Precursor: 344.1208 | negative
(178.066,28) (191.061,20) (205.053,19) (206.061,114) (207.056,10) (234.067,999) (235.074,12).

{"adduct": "[M-H]-", "formula": "C21H16FN3O", "fragments": "234.067 C14H8N3O-", "rdbe": "15", "smiles": "Fc1ccc(COc2cccc(-c3[nH]ncc3-c3ccncc3)c2)cc1", "name": "LolCDE-IN-1", "instrument": "Orbitrap ID-X", "collision_energy": "NCE 60"}
